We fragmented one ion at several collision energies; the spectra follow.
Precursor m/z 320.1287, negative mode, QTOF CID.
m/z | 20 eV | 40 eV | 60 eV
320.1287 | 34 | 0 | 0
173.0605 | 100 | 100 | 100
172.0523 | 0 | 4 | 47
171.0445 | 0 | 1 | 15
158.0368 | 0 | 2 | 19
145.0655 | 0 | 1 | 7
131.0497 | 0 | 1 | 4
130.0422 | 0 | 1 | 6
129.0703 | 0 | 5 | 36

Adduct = [M-H]-
Formula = C20H19NO3
Smiles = Cc1cccc(C)c1NC(=O)c1cc(=O)c2ccc(C)c(C)c2o1
